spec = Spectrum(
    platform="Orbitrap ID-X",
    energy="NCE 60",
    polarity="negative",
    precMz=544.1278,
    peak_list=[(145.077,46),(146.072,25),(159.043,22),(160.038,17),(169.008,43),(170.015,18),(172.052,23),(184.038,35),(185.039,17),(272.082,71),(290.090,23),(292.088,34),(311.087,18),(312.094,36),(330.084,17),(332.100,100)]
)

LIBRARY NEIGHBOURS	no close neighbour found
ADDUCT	[M-H]-
CANDIDATE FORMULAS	C25H22F3N5O4S (+1.1 ppm), C13H31ClF2N9O4PS2 (+3.0 ppm), C28H29Cl2NO6 (-3.9 ppm); 287 CHNOPSFCl formulas within 5 ppm
FORMULA	C25H22F3N5O4S
FRAGMENTS	185.039 C7H9N2O2S-, 169.008 C6H5N2O2S-
RDBE	16
CLASS	Pyrazolylpyridines
SMILES	c1(C)c(-c2ccnn2C)cc(C(=O)NCc2ccc(S(C)(=O)=O)cn2)c(=O)n1-c1cccc(C(F)(F)F)c1
